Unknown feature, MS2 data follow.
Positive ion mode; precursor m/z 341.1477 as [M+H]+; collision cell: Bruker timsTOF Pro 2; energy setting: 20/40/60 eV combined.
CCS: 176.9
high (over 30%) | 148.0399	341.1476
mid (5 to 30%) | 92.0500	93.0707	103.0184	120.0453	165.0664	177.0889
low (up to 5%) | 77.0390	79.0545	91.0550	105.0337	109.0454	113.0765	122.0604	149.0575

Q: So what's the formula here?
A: C17H19F3N2O2
Q: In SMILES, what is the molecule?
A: C(C1CC2CCC(C1)N2C(=O)c1cccc(C(N)=O)c1)C(F)(F)F
